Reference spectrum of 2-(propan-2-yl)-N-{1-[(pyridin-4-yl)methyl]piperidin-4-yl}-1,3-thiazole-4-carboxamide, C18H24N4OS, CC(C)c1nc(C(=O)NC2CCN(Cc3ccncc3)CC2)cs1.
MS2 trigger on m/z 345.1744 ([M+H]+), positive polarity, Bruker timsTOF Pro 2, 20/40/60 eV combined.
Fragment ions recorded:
80.050 7 C5H6N+
92.050 26 C6H6N+
94.065 2 C6H8N+
96.081 3 C6H10N+
106.066 4 C7H8N+
107.062 3 C6H7N2+
119.061 4 C7H7N2+
121.077 8 C7H9N2+
153.049 4 C7H9N2S+
154.033 22 C7H8NOS+
173.108 3 C11H13N2+
175.124 73 C11H15N2+
223.091 8 C11H15N2OS+
345.175 100 C18H25N4OS+
CCS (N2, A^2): 188.8
